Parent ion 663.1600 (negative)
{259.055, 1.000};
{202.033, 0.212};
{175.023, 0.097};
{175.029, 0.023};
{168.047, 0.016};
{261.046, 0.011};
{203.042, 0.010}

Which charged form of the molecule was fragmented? [2M-H]-
Neutral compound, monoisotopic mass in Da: 332.0831
Formula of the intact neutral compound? C16H16N2O4S
In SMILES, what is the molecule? C(CC(=O)O)Oc1cccc(C=Cc2ncc(C(=O)NC)s2)c1
Assigned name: 3-(3-{2-[5-(methylcarbamoyl)-1,3-thiazol-2-yl]ethenyl}phenoxy)propanoic acid
MS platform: Bruker timsTOF Pro 2
Which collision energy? 60 eV
Collision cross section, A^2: 245.9
